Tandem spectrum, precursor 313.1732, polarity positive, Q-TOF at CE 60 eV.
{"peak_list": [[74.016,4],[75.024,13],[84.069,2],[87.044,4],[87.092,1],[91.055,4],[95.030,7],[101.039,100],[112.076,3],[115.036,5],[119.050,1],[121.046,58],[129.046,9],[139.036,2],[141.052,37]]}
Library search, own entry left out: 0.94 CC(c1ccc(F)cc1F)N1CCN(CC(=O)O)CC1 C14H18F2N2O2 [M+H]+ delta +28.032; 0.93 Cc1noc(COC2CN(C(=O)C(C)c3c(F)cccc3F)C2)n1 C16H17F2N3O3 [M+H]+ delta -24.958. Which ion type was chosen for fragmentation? [M+H]+. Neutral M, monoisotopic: 312.1649. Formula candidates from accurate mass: C16H22F2N2O2 (+3.2 ppm), C18H29ClS (-6.2 ppm), C15H24N2O5 (-8.3 ppm), C11H25FN4O3S (+8.9 ppm); 28 CHNOPSFCl formulas within 10 ppm. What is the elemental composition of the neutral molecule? C16H22F2N2O2. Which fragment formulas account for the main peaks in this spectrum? 141.052 C8H7F2+, 115.036 C6H5F2+, 87.044 C4H7O2+. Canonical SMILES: CC(c1ccc(F)cc1F)N1CCN(CCCC(=O)O)CC1.
